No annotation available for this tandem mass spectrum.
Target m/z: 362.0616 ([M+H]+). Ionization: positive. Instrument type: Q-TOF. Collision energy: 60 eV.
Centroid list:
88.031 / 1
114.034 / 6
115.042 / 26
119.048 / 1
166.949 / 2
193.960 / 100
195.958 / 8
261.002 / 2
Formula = C15H16BrN5O
Groups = methoxy, tertiary amine, nitrile, benzene ring, pyrrolidine, aryl bromide
Name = 3-bromo-4-{[(2S,4R)-4-methoxy-2-(1H-1,2,4-triazol-5-yl)pyrrolidin-1-yl]methyl}benzonitrile
Smiles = C(#N)c1ccc(CN2CC(OC)CC2c2ncn[nH]2)c(Br)c1
